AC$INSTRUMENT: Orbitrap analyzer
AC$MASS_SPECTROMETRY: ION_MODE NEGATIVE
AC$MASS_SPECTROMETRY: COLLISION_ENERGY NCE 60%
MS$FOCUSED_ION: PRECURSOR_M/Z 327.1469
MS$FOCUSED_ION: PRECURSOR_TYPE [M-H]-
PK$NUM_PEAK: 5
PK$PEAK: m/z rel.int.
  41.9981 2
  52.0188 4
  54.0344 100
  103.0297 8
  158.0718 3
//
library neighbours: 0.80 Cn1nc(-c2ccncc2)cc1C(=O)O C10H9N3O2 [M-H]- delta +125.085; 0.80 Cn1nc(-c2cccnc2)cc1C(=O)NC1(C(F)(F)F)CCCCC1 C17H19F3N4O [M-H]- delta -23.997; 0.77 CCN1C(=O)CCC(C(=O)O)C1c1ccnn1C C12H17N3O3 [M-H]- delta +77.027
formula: C17H20N4O3
precursor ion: C17H19N4O3-
fragments: 54.0344 C3H4N-, 52.0188 C3H2N-
smiles: Cn1nc(-c2ccncc2)cc1C(=O)N1CCCCC1CC(=O)O
